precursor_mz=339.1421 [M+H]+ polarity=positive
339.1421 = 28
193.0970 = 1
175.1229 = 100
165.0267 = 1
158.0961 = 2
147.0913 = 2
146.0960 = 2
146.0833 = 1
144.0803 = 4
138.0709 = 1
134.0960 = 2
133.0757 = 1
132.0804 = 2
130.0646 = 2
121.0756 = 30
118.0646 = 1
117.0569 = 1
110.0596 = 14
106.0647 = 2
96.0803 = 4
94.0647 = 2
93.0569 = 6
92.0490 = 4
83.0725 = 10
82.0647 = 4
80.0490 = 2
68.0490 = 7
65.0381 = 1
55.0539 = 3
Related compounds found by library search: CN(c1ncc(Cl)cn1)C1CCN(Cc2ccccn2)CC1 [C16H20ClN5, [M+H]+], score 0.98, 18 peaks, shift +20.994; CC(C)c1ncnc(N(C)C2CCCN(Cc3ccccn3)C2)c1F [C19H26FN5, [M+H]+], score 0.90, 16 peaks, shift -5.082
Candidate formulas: C16H25F3S2 (-0.5 ppm), C16H17F3N4O (-1.8 ppm), C12H24FN4O2PS (+2.0 ppm), C15H21F3O5 (+2.1 ppm), C8H19ClF4N8 (-2.7 ppm); 28 CHNOPSFCl formulas within 5 ppm
Which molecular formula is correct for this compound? C16H17F3N4O
Ring/double-bond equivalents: 9
Q: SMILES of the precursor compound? n1ccccc1CN1CCC(Oc2nccc(C(F)(F)F)n2)CC1
Which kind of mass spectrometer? Orbitrap ID-X
Which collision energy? merged NCE 20/30/60
